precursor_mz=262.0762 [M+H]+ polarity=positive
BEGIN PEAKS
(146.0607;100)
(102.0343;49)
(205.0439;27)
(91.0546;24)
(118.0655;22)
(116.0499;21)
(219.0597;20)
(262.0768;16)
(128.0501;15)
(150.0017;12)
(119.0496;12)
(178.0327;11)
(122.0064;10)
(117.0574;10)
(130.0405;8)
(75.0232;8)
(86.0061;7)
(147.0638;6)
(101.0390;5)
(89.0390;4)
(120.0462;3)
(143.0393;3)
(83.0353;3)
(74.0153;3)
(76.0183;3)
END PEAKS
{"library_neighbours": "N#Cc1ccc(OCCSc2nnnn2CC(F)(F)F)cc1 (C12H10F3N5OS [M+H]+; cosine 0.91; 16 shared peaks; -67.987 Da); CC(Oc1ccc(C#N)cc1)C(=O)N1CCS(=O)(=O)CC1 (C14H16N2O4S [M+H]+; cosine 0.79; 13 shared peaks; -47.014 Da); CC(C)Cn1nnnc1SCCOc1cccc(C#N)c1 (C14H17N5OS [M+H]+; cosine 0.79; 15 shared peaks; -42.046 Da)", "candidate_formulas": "C7H14ClF2N3O3 (-1.0 ppm), C11H11N5OS (+1.9 ppm), C8H12FN5O2S (-2.5 ppm), C7H16FNO6S (+2.6 ppm), C13H9F2N3O (-9.4 ppm); 25 CHNOPSFCl formulas within 10 ppm", "formula": "C11H11N5OS", "smiles": "Cn1nnnc1SCCOc1ccc(C#N)cc1", "instrument": "Bruker timsTOF Pro 2", "collision_energy": "20/40/60 eV combined", "ccs": "162.5"}
